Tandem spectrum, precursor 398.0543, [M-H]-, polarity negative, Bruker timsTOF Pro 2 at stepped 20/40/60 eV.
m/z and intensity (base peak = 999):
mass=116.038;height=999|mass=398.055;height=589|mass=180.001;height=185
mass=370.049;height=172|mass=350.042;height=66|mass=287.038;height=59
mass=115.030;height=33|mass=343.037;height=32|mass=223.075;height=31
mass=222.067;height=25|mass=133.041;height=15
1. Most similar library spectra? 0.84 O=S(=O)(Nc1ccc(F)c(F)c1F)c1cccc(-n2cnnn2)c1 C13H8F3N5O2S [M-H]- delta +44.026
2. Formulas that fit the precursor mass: C15H12F3N5O3S (+0.7 ppm), C23H8F3N3O (-0.9 ppm), C11H16F6N3O2PS (+2.7 ppm), C11H14ClF3N7O2P (+7.2 ppm), C19H14ClF4NO2 (-8.4 ppm); 206 CHNOPSFCl formulas within 10 ppm
3. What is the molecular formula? C15H12F3N5O3S
4. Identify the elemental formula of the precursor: C15H11F3N5O3S-
5. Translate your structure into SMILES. O=S(=O)(Nc1ccccc1OCC(F)(F)F)c1cccc(-n2cnnn2)c1
